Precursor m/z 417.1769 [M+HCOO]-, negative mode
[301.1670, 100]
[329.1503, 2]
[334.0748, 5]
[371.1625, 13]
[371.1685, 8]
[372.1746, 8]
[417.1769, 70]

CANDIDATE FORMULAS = C11H26ClFN8O3 (-3.6 ppm), C17H23F3N4O2 (+3.7 ppm), C12H24ClF3N8 (+6.0 ppm); 72 CHNOPSFCl formulas within 10 ppm
FORMULA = C17H23F3N4O2
SMILES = O=C(C1CCN(c2cnccn2)CC1)N1CCCC(O)(C(F)(F)F)CC1
INSTRUMENT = Bruker timsTOF Pro 2
COLLISION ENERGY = 20 eV
CCS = 192.8
